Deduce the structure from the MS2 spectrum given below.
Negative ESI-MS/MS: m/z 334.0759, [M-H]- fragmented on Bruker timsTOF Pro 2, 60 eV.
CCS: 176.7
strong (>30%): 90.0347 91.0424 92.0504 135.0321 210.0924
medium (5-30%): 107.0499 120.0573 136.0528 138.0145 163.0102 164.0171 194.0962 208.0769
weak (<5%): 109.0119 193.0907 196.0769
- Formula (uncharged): C16H17NO5S
- Canonical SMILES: COc1cc(C)cc(C)c1S(=O)(=O)Nc1ccc(C(=O)O)cc1
- Compound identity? 4-(2-methoxy-4,6-dimethylbenzenesulfonamido)benzoic acid
